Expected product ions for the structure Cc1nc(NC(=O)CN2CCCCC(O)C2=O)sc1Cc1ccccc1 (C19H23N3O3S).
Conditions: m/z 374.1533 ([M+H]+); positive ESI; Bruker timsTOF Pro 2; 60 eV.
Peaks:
strong (>30%): 85.065 91.054 114.092 205.080
medium (5-30%): 67.054 70.065 96.081 129.069 142.086 170.082
weak (<5%): 128.062 207.076
